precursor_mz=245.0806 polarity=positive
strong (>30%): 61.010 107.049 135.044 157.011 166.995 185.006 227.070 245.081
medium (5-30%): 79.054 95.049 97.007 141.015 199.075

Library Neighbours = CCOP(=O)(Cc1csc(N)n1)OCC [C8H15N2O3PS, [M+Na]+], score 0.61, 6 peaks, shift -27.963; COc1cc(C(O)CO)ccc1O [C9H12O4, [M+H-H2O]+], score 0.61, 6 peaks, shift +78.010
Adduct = [M+H]+
Neutral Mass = 244.0736
Formula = C14H12O4
Precursor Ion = C14H13O4+
Np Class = Shikimates and Phenylpropanoids > Stilbenoids
Groups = phenol; benzene ring
Smiles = Oc1cc(O)cc(C=Cc2c(O)cccc2O)c1
Name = Gnetol
Main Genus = Gnetum
Instrument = Orbitrap ID-X
Collision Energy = stepped or merged NCE 15/20/60
